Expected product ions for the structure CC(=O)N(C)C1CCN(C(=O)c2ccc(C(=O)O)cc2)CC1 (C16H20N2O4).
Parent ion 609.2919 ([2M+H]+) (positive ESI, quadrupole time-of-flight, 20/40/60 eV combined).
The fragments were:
305.1497[100],232.0977[32],149.0242[32],263.1394[7],139.1237[3]
